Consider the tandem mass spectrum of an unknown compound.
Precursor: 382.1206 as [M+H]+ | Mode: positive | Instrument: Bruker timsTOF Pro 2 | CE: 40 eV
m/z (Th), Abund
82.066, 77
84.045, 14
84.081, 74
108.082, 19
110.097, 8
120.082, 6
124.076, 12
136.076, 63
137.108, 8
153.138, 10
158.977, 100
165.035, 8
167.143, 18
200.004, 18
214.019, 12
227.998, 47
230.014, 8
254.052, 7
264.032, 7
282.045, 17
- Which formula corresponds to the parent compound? C17H21Cl2N5O
- What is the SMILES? c1(C)c(C(=O)N(C)Cc2ccc(Cl)c(Cl)c2)nnn1C1CCNCC1
- Any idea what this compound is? N-[(3,4-dichlorophenyl)methyl]-N,5-dimethyl-1-(piperidin-4-yl)-1H-1,2,3-triazole-4-carboxamide
